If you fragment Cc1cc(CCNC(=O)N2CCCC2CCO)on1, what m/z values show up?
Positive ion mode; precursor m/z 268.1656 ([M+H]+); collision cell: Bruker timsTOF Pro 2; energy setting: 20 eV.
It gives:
**over 30%** 142.087 [C7H12NO2+] 116.108 [C6H14NO+] 114.055 [C5H8NO2+]
**5 to 30%** 268.166 [C13H22N3O3+] 250.156 [C13H20N3O2+] 127.087 [C6H11N2O+] 98.061 [C5H8NO+]
**up to 5%** 110.061 [C6H8NO+] 98.097 [C6H12N+] 81.071 [C6H9+] 70.066 [C4H8N+]
